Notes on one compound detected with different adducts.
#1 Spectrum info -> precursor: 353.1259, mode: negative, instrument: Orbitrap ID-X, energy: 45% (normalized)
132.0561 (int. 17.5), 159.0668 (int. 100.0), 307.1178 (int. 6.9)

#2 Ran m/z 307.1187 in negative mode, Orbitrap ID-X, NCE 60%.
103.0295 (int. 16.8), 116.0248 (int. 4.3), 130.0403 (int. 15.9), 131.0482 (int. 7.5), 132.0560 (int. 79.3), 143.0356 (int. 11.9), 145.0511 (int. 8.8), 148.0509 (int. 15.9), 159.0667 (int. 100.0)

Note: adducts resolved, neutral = 308.1277 from 353.1259 as [M+HCOO]-; 308.1260 from 307.1187 as [M-H]-.
1. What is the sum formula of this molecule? C17H16N4O2
2. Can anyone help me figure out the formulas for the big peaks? from the [M+HCOO]- precursor, 132.0561 C7H6N3-
3. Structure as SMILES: OC(CNc1ncnc2ncccc12)c1ccc2c(c1)CCO2
